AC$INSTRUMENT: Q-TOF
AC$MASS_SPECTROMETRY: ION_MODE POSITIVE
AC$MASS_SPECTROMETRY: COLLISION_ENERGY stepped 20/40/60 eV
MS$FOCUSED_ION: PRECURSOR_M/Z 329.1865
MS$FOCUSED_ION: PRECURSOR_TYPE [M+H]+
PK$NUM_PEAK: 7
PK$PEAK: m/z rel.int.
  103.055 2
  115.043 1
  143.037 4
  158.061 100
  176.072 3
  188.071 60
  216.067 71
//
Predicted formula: C19H24N2O3
Assigned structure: COc1ccc2ccn(CC(=O)NC3CCCCCC3)c(=O)c2c1
